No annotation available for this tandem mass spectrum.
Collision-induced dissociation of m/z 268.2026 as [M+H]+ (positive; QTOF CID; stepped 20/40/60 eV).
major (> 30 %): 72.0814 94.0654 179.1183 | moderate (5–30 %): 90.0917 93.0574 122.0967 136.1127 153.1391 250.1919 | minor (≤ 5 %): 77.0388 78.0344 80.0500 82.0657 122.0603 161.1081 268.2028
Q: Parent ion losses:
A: H2O (water) to 250.1919
Q: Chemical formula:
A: C14H25N3O2
Q: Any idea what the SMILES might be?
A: n1(C)cccc1CCC(C)NC(=O)NCC(C)(C)O
